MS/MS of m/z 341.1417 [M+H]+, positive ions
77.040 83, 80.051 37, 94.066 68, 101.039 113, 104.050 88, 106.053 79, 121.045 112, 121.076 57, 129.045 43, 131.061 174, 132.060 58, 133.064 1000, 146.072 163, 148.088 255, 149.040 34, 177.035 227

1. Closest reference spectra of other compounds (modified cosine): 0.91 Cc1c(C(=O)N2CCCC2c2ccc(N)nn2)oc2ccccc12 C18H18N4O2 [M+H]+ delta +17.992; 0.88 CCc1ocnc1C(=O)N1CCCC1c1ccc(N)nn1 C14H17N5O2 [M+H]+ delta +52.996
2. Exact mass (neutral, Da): 340.1336
3. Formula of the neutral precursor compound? C18H17FN4O2
4. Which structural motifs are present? amide; benzene ring; pyrrolidine; furan; aryl fluoride
5. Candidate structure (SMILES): Cc1c(C(=O)N2CCCC2c2ccc(N)nn2)oc2ccc(F)cc12
6. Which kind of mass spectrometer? Bruker timsTOF Pro 2
7. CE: 60 eV
8. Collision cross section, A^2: 182.2
